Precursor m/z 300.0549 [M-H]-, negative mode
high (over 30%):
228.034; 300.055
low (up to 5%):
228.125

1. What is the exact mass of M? 301.0620
2. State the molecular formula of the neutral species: C12H15NO6S
3. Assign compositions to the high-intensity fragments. 228.034 C9H10NO4S-
4. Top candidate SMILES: O=C(O)CCNS(=O)(=O)c1ccc2c(c1)OCCCO2
5. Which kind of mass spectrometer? Bruker timsTOF Pro 2
6. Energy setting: 20 eV
7. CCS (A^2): 159.2
